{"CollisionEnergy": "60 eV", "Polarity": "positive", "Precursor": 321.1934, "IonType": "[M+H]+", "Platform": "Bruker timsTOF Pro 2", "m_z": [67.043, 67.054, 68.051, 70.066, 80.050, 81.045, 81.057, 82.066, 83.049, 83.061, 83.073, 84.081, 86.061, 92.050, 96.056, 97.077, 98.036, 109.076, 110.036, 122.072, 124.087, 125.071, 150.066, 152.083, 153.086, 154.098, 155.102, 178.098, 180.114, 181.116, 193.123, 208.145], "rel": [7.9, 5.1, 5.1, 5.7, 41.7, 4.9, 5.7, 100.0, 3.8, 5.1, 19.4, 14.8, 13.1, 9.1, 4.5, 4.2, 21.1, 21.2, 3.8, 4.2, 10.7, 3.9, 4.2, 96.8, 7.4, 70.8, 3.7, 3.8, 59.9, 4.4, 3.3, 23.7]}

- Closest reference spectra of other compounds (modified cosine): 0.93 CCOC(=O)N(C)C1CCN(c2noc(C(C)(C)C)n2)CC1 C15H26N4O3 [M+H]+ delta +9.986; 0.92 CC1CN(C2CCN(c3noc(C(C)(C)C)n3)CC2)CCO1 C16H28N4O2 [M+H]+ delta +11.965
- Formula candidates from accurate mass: C14H29N2O4P (-1.2 ppm), C16H24N4O3 (+4.0 ppm), C16H24F4N2 (-4.5 ppm), C10H25N8O2P (+7.2 ppm), C11H22F2N8O (-7.3 ppm); 20 CHNOPSFCl formulas within 10 ppm
- Empirical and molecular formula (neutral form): C16H24N4O3
- Which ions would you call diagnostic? 84.081 = tetrahydropyridinium (piperidine type)
- rdbe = 7
- Structural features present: imide; piperidine
- Can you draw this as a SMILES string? CC(C)(C)c1nc(N2CCC(N3C(=O)CCCC3=O)CC2)no1
